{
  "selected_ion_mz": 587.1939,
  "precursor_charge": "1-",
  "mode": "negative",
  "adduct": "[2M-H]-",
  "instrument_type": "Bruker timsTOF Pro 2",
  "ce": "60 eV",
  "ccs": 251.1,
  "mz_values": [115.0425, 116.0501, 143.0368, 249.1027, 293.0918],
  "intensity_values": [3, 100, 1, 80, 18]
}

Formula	C17H14N2O3
Groups	carboxylic acid; amide; benzene ring; indole
Smiles	Cc1ccc(C(=O)O)cc1NC(=O)c1ccc2cc[nH]c2c1
